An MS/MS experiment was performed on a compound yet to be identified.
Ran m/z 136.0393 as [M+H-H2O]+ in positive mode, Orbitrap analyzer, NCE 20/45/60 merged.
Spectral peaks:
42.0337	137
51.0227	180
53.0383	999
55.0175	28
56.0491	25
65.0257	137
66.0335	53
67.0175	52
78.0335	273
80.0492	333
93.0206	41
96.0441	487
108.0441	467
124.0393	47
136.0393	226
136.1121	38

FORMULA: C7H7NO3
NAME: 1-methyl-2-oxo-1,2-dihydropyridine-3-carboxylic acid
SMILES: Cn1cccc(C(=O)O)c1=O
